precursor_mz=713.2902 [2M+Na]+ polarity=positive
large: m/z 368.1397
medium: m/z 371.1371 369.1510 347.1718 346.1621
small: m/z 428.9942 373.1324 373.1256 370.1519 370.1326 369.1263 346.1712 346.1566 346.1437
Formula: C18H23N3O2S
Instrument: Bruker timsTOF Pro 2
Collision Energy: 20 eV
Ccs: 269.0
